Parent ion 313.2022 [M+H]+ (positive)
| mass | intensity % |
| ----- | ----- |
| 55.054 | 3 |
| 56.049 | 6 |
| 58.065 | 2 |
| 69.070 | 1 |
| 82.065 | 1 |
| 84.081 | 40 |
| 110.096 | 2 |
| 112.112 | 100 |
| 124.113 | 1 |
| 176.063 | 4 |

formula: C18H24N4O
rdbe: 9
smiles: CCN1CCCC1CNCc1cccc(Oc2ncccn2)c1
instrument: Orbitrap ID-X
collision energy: NCE 60
